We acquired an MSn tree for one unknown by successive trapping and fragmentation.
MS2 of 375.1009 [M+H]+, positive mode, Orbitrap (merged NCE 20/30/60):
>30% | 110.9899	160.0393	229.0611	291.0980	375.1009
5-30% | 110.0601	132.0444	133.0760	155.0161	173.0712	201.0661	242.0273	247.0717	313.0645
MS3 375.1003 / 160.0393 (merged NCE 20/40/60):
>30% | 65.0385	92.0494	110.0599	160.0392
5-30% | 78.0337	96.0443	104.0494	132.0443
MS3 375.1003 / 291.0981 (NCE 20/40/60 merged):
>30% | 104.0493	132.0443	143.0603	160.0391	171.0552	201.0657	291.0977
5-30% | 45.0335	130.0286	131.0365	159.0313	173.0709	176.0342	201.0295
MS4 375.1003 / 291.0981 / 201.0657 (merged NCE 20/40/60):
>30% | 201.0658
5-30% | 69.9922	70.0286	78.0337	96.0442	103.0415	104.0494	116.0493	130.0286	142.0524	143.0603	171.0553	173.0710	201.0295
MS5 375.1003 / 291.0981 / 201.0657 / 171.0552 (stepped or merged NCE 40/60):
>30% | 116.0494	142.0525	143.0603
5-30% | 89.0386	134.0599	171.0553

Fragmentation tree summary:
C18H19N2O5S+, minus C9H13NO3S gives C9H6NO2+
C18H19N2O5S+, minus C4H4S gives C14H15N2O5+, minus C3H6O3 gives C11H9N2O2+, minus CH2O gives C10H7N2O+
- Neutral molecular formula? C18H18N2O5S
- Which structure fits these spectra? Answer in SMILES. O=C(C1=C(O)C(=O)N(CCOCCO)C1c1ccccn1)c1cccs1
